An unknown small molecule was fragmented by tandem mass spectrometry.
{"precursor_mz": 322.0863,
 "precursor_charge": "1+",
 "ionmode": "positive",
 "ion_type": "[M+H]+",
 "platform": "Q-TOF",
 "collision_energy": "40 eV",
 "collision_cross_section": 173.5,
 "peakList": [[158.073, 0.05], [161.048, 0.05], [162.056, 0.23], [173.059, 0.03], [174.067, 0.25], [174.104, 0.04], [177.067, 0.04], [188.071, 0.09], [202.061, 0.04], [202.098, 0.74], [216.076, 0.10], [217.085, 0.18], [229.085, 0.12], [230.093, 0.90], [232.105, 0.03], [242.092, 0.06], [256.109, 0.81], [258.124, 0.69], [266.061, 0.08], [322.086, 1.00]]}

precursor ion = C14H16N3O4S+
neutral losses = O2S (sulfur dioxide) to 258.124
formula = C14H15N3O4S
smiles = O=S1(=O)CCc2nnc(-c3ccc4c(c3)OCCO4)n2CC1
